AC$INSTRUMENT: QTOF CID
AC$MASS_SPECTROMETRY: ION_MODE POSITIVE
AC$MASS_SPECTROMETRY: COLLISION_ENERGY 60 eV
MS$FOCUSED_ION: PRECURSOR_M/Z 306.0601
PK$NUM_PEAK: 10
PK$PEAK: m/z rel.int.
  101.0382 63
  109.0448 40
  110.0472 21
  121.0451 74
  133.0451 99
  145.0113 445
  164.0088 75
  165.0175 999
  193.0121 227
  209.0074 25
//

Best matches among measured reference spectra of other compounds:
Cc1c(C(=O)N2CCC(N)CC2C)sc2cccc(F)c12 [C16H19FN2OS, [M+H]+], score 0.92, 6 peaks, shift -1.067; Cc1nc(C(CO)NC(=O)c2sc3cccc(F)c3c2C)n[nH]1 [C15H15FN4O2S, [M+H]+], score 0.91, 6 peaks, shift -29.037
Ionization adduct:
[M+H-CH3OH]+
Candidate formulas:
C15H14F2N3O2P (-0.4 ppm), C16H16FNO4S (+1.9 ppm), C13H21Cl2N3OS (+2.4 ppm), C17H17F2NS2 (+5.9 ppm), C11H19N3O5S2 (+7.2 ppm); 84 CHNOPSFCl formulas within 10 ppm
Assigned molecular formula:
C16H16FNO4S
What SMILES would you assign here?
COCc1c(C(=O)N2CCCC2C(=O)O)sc2cccc(F)c12
